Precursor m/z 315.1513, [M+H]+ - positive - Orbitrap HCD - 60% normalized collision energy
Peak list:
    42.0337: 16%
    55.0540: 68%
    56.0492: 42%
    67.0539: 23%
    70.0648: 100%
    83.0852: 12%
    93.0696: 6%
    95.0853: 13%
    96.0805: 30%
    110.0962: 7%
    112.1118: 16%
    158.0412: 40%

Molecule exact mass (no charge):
314.1442
Give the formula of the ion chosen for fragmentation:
C15H21F2N2O3+
Formula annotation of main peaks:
158.0412 C7H6F2NO+; 96.0805 C6H10N+; 70.0648 C4H8N+; 56.0492 C3H6N+; 55.0540 C4H7+
Write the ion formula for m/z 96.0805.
C6H10N+
Lost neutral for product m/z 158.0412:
C8H15NO2
Elemental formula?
C15H20F2N2O3
Anyone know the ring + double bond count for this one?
6
What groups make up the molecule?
alcohol; methoxy; urea; benzene ring; piperidine; aryl fluoride
SMILES:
CCC1(O)CCN(C(=O)Nc2cc(F)c(F)cc2OC)CC1
